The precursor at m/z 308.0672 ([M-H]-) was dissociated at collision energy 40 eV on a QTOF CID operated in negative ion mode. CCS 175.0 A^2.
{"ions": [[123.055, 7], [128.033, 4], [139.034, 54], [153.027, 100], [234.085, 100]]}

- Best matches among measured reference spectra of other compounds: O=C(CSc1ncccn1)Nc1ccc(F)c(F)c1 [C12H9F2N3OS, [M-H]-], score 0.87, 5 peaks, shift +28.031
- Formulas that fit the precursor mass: C14H13F2N3OS (-0.9 ppm), C10H12N7O3P (+1.8 ppm), C9H13F6N3S (+3.4 ppm), C12H18F2NO2PS (-6.2 ppm); 56 CHNOPSFCl formulas within 10 ppm
- Formula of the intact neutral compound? C14H13F2N3OS
- Determine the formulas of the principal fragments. 139.034 C6H7N2S-
- RDBE: 9
- Name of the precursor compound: N-(3,4-difluorophenyl)-2-[(4,6-dimethylpyrimidin-2-yl)sulfanyl]acetamide
- Identify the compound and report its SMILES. Cc1cc(C)nc(SCC(=O)Nc2ccc(F)c(F)c2)n1
